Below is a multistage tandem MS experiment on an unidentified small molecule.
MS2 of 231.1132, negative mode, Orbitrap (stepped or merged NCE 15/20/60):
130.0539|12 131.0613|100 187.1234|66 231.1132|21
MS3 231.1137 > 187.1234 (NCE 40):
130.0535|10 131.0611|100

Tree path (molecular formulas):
C13H15N2O2- -(CO2)-> C12H15N2-
Adduct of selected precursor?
[M-H]-
What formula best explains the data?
C13H16N2O2
Resolved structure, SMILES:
Cc1nc2ccccc2n1C(C(=O)O)C(C)C
State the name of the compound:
3-methyl-2-(2-methyl-1H-1,3-benzodiazol-1-yl)butanoic acid
